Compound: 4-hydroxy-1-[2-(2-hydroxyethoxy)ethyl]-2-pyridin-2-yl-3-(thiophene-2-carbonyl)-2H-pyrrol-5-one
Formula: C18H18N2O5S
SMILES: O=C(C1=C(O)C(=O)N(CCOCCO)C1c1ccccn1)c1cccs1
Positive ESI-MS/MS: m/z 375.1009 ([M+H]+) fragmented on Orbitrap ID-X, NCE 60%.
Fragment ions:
strong (>30%): 110.9899 [C5H3OS+] 160.0393 [C9H6NO2+]
medium (5-30%): 104.0494 [C7H6N+] 110.0601 [C6H8NO+] 132.0444 [C8H6NO+] 133.0761 [C8H9N2+] 171.0555 [C10H7N2O+] 173.0712 [C10H9N2O+] 174.0374 201.0661 [C11H9N2O2+] 202.0739 242.0274 [C13H8NO2S+]
weak (<5%): 143.0605 [C9H7N2+] 145.0761 [C9H9N2+] 176.0344 [C9H6NO3+] 198.0374 [C12H8NS+] 201.0299 [C10H5N2O3+] 229.0612 [C12H9N2O3+] 247.0717 [C12H11N2O4+]
